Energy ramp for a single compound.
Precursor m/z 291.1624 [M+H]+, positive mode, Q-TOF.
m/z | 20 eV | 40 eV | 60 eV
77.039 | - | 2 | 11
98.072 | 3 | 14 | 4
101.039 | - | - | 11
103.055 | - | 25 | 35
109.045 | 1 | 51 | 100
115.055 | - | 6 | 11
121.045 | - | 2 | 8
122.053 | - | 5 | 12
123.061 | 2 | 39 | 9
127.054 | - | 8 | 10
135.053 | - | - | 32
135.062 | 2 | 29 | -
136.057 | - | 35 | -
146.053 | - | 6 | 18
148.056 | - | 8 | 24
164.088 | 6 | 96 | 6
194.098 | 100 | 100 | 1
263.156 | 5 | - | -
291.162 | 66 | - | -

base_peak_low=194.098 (C11H13FNO+); base_peak_high=109.045 (C7H6F+)
Formula	C15H19FN4O
Smiles	CCn1nncc1CN1CCOC(c2ccc(F)cc2)C1
Name	4-[(1-ethyl-1H-1,2,3-triazol-5-yl)methyl]-2-(4-fluorophenyl)morpholine
